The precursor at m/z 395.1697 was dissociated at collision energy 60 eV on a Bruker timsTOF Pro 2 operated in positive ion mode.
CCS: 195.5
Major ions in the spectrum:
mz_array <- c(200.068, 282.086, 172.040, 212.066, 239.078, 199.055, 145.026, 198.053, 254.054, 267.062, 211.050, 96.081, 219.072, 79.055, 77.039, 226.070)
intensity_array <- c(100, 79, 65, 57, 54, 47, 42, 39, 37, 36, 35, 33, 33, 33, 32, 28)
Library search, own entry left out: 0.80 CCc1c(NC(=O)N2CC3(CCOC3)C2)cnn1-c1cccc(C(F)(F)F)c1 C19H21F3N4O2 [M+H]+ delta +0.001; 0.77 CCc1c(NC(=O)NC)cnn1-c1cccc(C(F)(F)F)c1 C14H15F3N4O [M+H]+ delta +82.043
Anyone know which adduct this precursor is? [M+H]+
If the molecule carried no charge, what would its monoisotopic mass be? 394.1617
Anyone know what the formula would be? C19H21F3N4O2
What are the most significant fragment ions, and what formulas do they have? 282.086 C13H11F3N3O+, 239.078 C12H10F3N2+, 145.026 C7H4F3+
Propose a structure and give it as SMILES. CCc1c(NC(=O)NCC23CC(CO2)C3)cnn1-c1cccc(C(F)(F)F)c1
